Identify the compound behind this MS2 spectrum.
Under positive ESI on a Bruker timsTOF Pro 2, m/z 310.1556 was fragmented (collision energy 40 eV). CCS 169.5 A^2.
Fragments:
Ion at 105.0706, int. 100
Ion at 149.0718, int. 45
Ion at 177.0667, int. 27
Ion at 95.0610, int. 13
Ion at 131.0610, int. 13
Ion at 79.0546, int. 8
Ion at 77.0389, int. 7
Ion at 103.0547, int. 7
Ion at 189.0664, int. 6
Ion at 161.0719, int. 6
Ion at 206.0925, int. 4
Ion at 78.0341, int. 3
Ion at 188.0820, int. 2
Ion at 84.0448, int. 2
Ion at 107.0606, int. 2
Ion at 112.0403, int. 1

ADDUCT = [M+H]+
NEUTRAL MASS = 309.1477
PRECURSOR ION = C18H20N3O2+
FRAGMENTS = 177.0667 C9H9N2O2+; 149.0718 C8H9N2O+; 105.0706 C8H9+
DIAGNOSTIC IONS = 77.0389 = phenyl
FORMULA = C18H19N3O2
RDBE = 11
GROUPS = amide, lactam, benzene ring, pyridine
NAME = 5-oxo-1-(1-phenylethyl)-N-(pyridin-2-yl)pyrrolidine-3-carboxamide
SMILES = CC(c1ccccc1)N1CC(C(=O)Nc2ccccn2)CC1=O
